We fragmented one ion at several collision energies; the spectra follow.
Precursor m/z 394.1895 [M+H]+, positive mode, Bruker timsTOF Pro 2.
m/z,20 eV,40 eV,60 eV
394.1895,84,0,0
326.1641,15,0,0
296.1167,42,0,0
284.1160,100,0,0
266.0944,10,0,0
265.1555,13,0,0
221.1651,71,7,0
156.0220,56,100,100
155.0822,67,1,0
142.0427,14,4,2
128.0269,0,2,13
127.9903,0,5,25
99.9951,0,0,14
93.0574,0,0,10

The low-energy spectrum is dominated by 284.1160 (C13H19ClN3O2+), the high-energy spectrum by 156.0220 (C7H7ClNO+).
{"formula": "C20H28ClN3O3", "smiles": "CCn1cc(Cl)cc1C(=O)N1CCN(C(=O)C2CC2)C2(CCOCC2)CC1", "name": "10-(4-chloro-1-ethyl-1H-pyrrole-2-carbonyl)-7-cyclopropanecarbonyl-3-oxa-7,10-diazaspiro[5.6]dodecane"}
